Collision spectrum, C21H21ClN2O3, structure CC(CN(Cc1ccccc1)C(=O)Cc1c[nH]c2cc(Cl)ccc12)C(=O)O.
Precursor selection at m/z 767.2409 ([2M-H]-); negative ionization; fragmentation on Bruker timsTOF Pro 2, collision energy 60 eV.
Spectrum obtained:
above 30% of base peak:
297.0805 [C17H14ClN2O-], 192.1033 [C11H14NO2-], 190.0066 [C10H5ClNO-]
5-30%:
162.0118 [C9H5ClN-]
below 5%:
164.0270 [C9H7ClN-]
Ion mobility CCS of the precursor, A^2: 259.3
